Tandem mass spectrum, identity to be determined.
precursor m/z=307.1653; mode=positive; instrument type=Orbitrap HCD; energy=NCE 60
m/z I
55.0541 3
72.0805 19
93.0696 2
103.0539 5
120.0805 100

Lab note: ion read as [M+H]+, so M = 307.1653 - 1.0073 = 306.1580 Da.
Taking C16H22N2O4 from the 12 candidates at 5 ppm (+0.2 ppm error, RDBE 7).
Diagnostic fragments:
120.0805 C8H10N+, loss of C8H13NO4; phenylalanine immonium
103.0539 C8H7+, loss of C8H16N2O4
72.0805 C4H10N+, loss of C12H13NO4; valine immonium
55.0541 C4H7+, loss of C12H16N2O4
What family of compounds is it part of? Amino acids, peptides, and analogues
Verdict: acetyl-phenylalanylvaline, formula C16H22N2O4, SMILES CC(=O)NC(Cc1ccccc1)C(=O)NC(C(=O)O)C(C)C.
